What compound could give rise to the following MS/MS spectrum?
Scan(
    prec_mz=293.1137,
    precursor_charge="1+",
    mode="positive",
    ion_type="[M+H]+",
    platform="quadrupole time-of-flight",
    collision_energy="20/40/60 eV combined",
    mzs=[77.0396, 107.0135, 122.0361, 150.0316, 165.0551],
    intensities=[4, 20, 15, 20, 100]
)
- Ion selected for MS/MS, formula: C14H17N2O5+
- What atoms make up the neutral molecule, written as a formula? C14H16N2O5
- Substructures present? amide; imide; methoxy; benzene ring
- Suggested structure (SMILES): COc1cccc(OC)c1C(=O)NC1CCC(=O)NC1=O
